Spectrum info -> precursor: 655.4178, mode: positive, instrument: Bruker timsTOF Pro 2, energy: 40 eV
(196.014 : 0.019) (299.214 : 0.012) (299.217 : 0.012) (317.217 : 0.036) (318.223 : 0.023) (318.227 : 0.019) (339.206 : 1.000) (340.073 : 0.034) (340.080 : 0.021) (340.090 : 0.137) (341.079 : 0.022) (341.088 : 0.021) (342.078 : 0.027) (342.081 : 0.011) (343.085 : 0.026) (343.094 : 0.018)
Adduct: [2M+Na]+. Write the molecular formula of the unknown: C19H28N2O2. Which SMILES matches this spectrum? CC(C)Nc1cccc(C(=O)N2CCC3(O)CCCCC3C2)c1.
